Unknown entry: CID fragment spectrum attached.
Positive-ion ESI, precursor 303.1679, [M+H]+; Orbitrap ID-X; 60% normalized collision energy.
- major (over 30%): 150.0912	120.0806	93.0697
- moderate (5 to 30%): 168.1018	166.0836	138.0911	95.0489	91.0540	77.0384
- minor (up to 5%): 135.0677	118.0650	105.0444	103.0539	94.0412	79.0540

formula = C15H21F3N2O
smiles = C(F)(F)(F)C1CCN(Cc2ncc(C)c(OC)c2C)CC1
